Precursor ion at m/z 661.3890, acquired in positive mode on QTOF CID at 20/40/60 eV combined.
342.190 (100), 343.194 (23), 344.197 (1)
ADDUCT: [2M+Na]+
FORMULA: C16H25N5O2
